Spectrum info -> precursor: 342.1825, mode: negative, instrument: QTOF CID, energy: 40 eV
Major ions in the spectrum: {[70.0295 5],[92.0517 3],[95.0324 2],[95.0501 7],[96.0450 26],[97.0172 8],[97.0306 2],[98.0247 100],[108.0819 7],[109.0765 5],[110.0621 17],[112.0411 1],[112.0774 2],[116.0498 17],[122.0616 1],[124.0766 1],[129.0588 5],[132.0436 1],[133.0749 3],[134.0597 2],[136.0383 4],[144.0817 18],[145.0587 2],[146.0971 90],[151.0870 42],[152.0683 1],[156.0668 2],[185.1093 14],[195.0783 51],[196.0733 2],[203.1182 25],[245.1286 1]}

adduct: [M-H]-
formula: C19H25N3O3
smiles: C1CCC(=O)NC1CC(=O)NCC(=O)N1CCCCc2ccccc21
